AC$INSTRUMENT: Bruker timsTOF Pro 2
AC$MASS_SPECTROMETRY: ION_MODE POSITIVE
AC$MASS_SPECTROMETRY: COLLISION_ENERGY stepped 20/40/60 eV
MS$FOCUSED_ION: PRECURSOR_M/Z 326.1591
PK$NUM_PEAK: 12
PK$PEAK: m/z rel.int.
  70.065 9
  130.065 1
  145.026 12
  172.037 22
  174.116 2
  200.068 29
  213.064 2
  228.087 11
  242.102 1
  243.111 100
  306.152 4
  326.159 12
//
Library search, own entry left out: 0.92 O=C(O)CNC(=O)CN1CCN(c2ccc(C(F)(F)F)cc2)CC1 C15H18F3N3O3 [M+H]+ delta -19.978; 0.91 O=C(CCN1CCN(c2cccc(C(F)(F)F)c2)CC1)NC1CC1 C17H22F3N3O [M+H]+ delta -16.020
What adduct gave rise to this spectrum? [M+H]+
What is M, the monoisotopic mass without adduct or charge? 325.1514
What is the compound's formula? C15H18F3N5
Which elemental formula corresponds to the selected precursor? C15H19F3N5+
In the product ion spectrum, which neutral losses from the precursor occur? FH (hydrogen fluoride) to 306.152
Moieties: tertiary amine, aniline nitrogen, benzene ring, piperazine, trifluoromethyl
In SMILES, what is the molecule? Cn1cnnc1CN1CCN(c2ccc(C(F)(F)F)cc2)CC1
